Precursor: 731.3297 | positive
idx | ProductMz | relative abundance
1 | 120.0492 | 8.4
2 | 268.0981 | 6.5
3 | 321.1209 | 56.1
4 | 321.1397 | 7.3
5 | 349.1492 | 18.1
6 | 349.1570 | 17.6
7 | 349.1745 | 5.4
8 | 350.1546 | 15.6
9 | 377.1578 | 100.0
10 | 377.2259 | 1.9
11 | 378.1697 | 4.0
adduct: [2M+Na]+
formula: C19H22N4O3
fragments: 377.1578 C19H22N4NaO3+
smiles: O=C(c1ccc2c(c1)OCCO2)N1CCCC1Cn1cc(C2CC2)nn1
name: 4-cyclopropyl-1-{[(2S)-1-(2,3-dihydro-1,4-benzodioxine-6-carbonyl)pyrrolidin-2-yl]methyl}-1H-1,2,3-triazole
instrument: Bruker timsTOF Pro 2
collision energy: 60 eV
ccs: 268.2
